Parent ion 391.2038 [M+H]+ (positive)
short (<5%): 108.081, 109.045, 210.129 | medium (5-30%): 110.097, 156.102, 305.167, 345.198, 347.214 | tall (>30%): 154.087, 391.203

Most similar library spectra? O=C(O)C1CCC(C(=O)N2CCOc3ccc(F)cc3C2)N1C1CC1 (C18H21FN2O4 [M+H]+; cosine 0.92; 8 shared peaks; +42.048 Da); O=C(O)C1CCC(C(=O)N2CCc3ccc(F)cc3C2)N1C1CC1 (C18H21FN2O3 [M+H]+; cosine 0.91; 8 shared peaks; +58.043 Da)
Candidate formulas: C22H31O4P (+1.4 ppm), C13H26N8O6 (-2.6 ppm), C21H27FN2O4 (+2.7 ppm); 81 CHNOPSFCl formulas within 10 ppm
Molecular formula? C21H27FN2O4
From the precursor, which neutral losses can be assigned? CO2 (carbon dioxide) to 347.214; CH2O2 (formic acid (or H2O + CO)) to 345.198
Predicted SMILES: O=C(O)C1CCC(C(=O)N2CCC(OCc3ccc(F)cc3)CC2)N1C1CC1
MS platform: Bruker timsTOF Pro 2
Which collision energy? 20 eV
CCS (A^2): 193.1
